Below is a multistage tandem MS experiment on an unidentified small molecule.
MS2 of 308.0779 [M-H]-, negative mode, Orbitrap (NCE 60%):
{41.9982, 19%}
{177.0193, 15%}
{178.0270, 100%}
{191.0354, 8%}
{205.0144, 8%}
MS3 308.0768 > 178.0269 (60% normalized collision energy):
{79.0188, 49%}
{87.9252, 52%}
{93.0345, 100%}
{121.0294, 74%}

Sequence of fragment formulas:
C14H14NO7- -(C5H8NO3)-> C9H6O4-
1. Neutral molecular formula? C14H15NO7
2. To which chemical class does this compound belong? Benzopyrans / 1-benzopyrans
3. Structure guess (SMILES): COc1c(O)c(C)cc2oc(NC(C)C(=O)O)c(O)c(=O)c12
